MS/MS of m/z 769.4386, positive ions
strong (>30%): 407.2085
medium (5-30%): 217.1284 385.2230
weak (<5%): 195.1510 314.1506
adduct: [2M+H]+
formula: C21H28N4O3
fragments: 385.2230 C21H29N4O3+; 195.1510 C11H19N2O+
smiles: n1oc(CN2CCC(C(=O)N3CCCC3)CC2)nc1-c1ccc(C)c(OC)c1
instrument: Bruker timsTOF Pro 2
collision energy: 40 eV
ccs: 272.6
